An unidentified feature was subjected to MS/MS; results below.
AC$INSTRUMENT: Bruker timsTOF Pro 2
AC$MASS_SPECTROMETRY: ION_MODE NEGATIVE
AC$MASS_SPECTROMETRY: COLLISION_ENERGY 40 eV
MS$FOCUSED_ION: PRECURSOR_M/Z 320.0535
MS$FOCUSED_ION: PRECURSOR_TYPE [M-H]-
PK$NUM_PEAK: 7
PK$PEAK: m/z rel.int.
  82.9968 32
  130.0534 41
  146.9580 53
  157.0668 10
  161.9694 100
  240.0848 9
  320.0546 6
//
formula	C14H15N3O2S2
smiles	Cn1nc(CCNS(=O)(=O)c2cccs2)c2ccccc21
